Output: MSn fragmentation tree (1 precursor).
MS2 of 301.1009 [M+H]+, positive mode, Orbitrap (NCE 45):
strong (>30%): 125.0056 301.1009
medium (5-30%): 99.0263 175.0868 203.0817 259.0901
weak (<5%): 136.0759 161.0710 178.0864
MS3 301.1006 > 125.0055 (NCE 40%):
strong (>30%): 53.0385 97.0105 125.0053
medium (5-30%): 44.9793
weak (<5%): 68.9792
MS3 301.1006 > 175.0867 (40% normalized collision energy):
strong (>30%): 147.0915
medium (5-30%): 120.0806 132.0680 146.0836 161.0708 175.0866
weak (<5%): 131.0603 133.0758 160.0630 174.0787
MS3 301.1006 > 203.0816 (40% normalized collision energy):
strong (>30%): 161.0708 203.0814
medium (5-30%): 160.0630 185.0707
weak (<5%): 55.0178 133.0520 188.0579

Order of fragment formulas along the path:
C16H17N2O2S+ -(C10H12N2O)-> C6H5OS+
C16H17N2O2S+ -(C6H6OS)-> C10H11N2O+
C16H17N2O2S+ -(C5H6S)-> C11H11N2O2+
So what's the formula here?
C16H16N2O2S
Structure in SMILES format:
Cc1ccsc1C(=O)Nc1ccc2c(c1)CCC(=O)N2C
